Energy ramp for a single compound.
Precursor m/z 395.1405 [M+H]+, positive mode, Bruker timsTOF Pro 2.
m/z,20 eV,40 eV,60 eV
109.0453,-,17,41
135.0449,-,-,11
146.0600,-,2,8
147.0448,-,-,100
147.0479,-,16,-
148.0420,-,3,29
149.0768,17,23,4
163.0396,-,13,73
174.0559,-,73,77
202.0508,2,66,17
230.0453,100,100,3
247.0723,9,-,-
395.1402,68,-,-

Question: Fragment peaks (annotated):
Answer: 230.0453 C12H8NO4+, 149.0768 C10H10F+, 147.0479 C9H6FN+, 109.0453 C7H6F+
Question: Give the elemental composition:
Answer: C22H19FN2O4
Question: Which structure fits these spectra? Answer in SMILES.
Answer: c1ccc(C2CC(NC(=O)c3ncoc3-c3ccc4c(c3)OCCO4)C2)c(F)c1
